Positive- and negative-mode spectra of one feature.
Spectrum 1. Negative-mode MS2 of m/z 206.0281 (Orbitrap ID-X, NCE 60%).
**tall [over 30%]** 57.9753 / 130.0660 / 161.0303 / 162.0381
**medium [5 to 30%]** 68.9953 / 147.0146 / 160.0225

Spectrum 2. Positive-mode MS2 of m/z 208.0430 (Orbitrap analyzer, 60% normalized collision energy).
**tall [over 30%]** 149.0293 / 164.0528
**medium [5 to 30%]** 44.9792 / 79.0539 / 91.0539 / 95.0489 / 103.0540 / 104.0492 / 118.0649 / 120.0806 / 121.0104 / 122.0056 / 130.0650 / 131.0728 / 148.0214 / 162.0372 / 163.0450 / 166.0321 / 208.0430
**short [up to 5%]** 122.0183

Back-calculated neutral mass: 207.0354 from 206.0281 as [M-H]-; 207.0357 from 208.0430 as [M+H]+.
formula	C10H9NO2S
fragments	from the [M+H]+ precursor, 166.0321 C8H8NOS+, 164.0528 C9H10NS+, 163.0450 C9H9NS+, 149.0293 C8H7NS+, 148.0214 C8H6NS+
smiles	Cc1cc(C)c2cc(C(=O)O)sc2n1
